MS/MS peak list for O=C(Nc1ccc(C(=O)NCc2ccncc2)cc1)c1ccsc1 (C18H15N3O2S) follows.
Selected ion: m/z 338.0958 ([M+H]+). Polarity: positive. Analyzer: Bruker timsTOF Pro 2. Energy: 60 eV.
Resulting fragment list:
strong (>30%): 110.990 [C5H3OS+]
medium (5-30%): 121.029 82.996 [C4H3S+]
weak (<5%): 80.050 [C5H6N+] 120.045 [C7H6NO+] 93.034 92.050 [C6H6N+] 107.061 [C6H7N2+]
Ion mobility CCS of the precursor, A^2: 195.6
